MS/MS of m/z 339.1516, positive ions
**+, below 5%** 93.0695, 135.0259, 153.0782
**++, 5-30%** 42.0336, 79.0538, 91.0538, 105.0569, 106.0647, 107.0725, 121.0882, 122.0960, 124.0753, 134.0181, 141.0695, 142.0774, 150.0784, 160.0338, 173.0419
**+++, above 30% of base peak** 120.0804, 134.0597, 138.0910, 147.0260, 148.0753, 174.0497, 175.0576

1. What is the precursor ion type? [M+H]+
2. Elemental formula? C20H22N2OS
3. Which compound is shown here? N-[1-(1-Benzothiophen-3-yl)propan-2-yl]-3-(dimethylamino)benzamide
4. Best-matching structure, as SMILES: CC(Cc1csc2ccccc12)NC(=O)c1cccc(N(C)C)c1
5. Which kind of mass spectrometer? Orbitrap ID-X
6. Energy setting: NCE 60%
